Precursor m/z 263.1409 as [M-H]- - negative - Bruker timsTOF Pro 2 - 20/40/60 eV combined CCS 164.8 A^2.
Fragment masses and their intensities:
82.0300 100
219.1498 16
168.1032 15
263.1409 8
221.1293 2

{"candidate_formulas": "C11H21FN2O4 (-1.4 ppm), C14H20N2O3 (+3.0 ppm), C12H25O4P (-3.3 ppm), C8H21N6O2P (+6.9 ppm); 13 CHNOPSFCl formulas within 10 ppm", "formula": "C14H20N2O3", "fragments": "219.1498 C13H19N2O-, 168.1032 C9H14NO2-, 82.0300 C4H4NO-", "smiles": "Cc1cc(CN2C(C(=O)O)CC3CCCCC32)no1"}
